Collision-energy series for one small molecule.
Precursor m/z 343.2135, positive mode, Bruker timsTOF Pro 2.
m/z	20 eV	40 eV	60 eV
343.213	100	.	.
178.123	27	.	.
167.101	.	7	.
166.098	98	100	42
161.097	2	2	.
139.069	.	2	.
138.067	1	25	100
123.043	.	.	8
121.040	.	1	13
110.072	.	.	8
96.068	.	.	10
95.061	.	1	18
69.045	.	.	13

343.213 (C19H27N4O2+) rules the low-energy spectrum, and 138.067 (C6H8N3O+) rules the high-energy one.
Adduct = [M+H]+
Fragments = 178.123 C11H16NO+, 166.098 C8H12N3O+, 138.067 C6H8N3O+, 121.040 C6H5N2O+, 96.068 C5H8N2+, 95.061 C5H7N2+, 69.045 C3H5N2+
Formula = C19H26N4O2
Smiles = CCn1nc(C)c(NC(=O)N2CCC(c3ccc(OC)cc3)C2)c1C
Name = N-(1-ethyl-3,5-dimethyl-1H-pyrazol-4-yl)-3-(4-methoxyphenyl)pyrrolidine-1-carboxamide
